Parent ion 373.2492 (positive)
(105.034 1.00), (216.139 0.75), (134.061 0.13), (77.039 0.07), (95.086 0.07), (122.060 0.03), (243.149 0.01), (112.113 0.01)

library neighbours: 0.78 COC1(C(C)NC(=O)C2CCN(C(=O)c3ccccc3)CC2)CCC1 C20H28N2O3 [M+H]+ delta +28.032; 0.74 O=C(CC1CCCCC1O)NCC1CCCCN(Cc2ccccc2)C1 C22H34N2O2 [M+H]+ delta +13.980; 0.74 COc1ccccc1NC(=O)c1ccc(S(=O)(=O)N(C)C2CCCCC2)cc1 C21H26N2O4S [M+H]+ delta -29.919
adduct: [M+H]+
neutral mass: 372.2413
candidate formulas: C22H32N2O3 (+1.7 ppm), C15H29FN8O2 (+5.8 ppm), C11H32N8O6 (-6.9 ppm); 30 CHNOPSFCl formulas within 10 ppm
formula: C22H32N2O3
diagnostic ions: 105.034 = benzoyl, 77.039 = phenyl
rdbe: 8
smiles: CCC1(C(=O)NCC2CCCCC2O)CCN(C(=O)c2ccccc2)CC1
instrument: Bruker timsTOF Pro 2
collision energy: 40 eV
ccs: 191.0
